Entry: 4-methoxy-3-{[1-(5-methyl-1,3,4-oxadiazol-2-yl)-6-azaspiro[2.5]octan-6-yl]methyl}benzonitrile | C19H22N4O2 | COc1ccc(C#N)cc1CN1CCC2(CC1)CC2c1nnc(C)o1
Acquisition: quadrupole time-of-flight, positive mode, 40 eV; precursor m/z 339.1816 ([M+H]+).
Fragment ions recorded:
peakList = [(89.039, 106), (91.055, 40), (116.050, 885), (118.066, 113), (144.056, 55), (146.061, 999), (165.103, 47)]
Ion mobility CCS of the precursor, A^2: 189.3
